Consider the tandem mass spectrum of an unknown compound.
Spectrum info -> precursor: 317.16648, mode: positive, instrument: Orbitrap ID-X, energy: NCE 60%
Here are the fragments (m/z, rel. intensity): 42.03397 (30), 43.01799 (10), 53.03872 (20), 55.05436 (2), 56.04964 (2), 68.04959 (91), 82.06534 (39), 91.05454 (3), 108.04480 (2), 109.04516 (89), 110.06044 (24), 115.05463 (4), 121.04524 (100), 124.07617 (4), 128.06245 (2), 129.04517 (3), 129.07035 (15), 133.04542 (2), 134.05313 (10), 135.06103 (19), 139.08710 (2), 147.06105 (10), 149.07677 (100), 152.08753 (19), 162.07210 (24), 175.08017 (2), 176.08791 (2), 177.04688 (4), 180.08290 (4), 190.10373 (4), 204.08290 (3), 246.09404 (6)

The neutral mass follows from [M+H]+ as 317.16648 - 1.0073 = 316.1592 Da.
My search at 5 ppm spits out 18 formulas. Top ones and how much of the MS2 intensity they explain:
C11H21FN8S -0.6 ppm, 91%
C18H21FN2O2 +1.6 ppm, 100%
C15H22F2N2O3 -2.0 ppm, 88%
C18H21FN2O2 explains m/z 110.06044 as C6H8NO+, a fragment for which C11H21FN8S has no subformula.
Best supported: C18H21FN2O2, mass error +1.6 ppm, RDBE 9.
Formulas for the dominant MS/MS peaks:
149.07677 C10H10F+, loss of C8H12N2O2
121.04524 C8H6F+, loss of C10H16N2O2
109.04516 C7H6F+, loss of C11H16N2O2; fluorobenzyl
82.06534 C5H8N+, loss of C13H14FNO2
68.04959 C4H6N+, loss of C14H16FNO2
Fragment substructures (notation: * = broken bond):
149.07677 *C1(c2cccc(F)c2)CCC1
Final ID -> Cc1noc(C)c1CN(C)C(=O)C1(c2cccc(F)c2)CCC1 | C18H21FN2O2
